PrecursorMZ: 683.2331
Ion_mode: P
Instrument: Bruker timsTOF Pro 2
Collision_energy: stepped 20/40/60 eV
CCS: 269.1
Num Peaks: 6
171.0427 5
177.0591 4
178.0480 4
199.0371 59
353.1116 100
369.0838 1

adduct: [2M+Na]+
formula: C17H18N2O5
precursor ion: C34H36N4NaO10+
smiles: CC(C)c1cc(C(=O)NC(C(=O)O)c2ccc3c(c2)CCO3)no1
